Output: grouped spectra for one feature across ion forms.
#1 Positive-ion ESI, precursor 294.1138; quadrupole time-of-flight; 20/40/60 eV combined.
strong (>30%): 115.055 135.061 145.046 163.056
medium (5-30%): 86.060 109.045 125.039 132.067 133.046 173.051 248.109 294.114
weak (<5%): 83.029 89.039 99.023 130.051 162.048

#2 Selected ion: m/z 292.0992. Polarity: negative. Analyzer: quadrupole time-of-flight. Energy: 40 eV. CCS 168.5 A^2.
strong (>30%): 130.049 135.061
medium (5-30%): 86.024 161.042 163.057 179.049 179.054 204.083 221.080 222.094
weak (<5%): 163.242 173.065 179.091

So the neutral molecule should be 293.1065 from 294.1138 as [M+H]+, 293.1065 from 292.0992 as [M-H]-.
Question: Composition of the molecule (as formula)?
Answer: C15H16FNO4
Question: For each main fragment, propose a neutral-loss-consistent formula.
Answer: from the [M+H]+ precursor, 163.056 C10H8FO+; 145.046 C10H6F+; 135.061 C9H8F+; 133.046 C9H6F+; 132.067 C5H10NO3+
Question: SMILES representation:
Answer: O=C(O)C1CN(C(=O)C2CC2c2cccc(F)c2)CCO1
